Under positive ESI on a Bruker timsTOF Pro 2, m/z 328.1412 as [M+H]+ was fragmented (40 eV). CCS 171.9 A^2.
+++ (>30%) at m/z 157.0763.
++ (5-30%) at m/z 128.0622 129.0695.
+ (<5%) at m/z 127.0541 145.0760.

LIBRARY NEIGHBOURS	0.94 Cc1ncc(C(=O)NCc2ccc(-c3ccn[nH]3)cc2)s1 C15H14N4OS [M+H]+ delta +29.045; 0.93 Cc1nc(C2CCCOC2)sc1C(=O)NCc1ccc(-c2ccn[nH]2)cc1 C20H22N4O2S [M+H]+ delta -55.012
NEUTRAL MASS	327.1331
CANDIDATE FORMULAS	C16H17N5O3 (+2.4 ppm), C10H18N9O2P (+5.6 ppm), C11H23F2N5S2 (-7.2 ppm), C13H21N5O3S (-7.9 ppm), C10H22ClN5O5 (+9.1 ppm); 42 CHNOPSFCl formulas within 10 ppm
FORMULA	C16H17N5O3
FRAGMENTS	157.0763 C10H9N2+
GROUPS	amide; imide; urea; benzene ring; pyrazole
SMILES	O=C(CCC1NC(=O)NC1=O)NCc1ccc(-c2ccn[nH]2)cc1
